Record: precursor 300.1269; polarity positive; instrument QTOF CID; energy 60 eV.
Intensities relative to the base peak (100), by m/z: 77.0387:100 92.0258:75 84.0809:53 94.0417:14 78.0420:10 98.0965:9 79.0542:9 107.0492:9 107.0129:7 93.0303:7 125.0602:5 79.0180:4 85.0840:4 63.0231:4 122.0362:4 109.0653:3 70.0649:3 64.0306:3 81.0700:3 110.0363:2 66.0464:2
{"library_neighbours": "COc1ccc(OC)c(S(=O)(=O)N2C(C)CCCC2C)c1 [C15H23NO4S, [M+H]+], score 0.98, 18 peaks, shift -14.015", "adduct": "[M+H]+", "formula": "C14H21NO4S", "precursor_ion": "C14H22NO4S+", "fragments": "92.0258 C6H4O+; 84.0809 C5H10N+; 77.0387 C6H5+", "smiles": "COc1ccc(OC)c(S(=O)(=O)N2CCCCC2C)c1"}
